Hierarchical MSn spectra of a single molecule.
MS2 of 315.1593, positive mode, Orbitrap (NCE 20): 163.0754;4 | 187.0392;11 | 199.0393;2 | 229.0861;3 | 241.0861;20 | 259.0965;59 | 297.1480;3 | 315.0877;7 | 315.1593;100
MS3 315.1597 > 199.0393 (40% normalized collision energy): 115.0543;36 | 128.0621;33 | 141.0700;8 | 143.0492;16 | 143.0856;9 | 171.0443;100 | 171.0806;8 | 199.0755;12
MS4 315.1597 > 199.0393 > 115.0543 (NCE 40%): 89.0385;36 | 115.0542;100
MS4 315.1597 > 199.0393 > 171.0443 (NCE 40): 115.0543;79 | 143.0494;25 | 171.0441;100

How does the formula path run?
C19H23O4+ -(C7H16O)-> C12H7O3+ -(C3O3)-> C9H7+
C19H23O4+ -(C7H16O)-> C12H7O3+ -(CO)-> C11H7O2+
{"adduct": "[M+H]+", "formula": "C19H22O4", "smiles": "CC(C)=CCc1c2c(cc3ccc(=O)oc13)CC(C(C)(C)O)O2"}
